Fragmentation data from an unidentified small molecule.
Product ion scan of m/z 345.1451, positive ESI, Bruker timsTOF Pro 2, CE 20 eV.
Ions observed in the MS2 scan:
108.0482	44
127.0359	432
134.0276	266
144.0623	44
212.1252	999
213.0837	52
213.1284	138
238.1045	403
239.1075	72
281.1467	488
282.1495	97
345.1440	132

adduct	[M+H]+
formula	C16H22F2N2O2S
groups	urea, benzene ring, aryl fluoride
smiles	CS(=O)CCNC(=O)N(Cc1cc(F)ccc1F)C1CCCC1
